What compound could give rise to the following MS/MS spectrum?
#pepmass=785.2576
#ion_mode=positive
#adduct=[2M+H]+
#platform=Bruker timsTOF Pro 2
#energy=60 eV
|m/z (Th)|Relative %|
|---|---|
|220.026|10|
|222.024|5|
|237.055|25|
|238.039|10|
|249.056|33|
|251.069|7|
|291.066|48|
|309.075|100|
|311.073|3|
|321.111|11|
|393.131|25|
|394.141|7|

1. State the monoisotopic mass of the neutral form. 392.1251
2. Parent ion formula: C36H43Cl2N8O8+
3. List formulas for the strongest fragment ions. 321.111 C15H18ClN4O2+; 309.075 C13H14ClN4O3+
4. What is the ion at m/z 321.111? C15H18ClN4O2+
5. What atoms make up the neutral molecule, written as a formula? C18H21ClN4O4
6. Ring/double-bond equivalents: 10
7. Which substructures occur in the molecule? carboxylic acid; amide; benzene ring; aryl chloride
8. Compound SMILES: c1cc(Cl)ccc1-n1nc(C(=O)N(CCC(=O)O)C2CCOCC2)nc1C
9. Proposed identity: 3-{1-[1-(4-chlorophenyl)-5-methyl-1H-1,2,4-triazol-3-yl]-N-(oxan-4-yl)formamido}propanoic acid
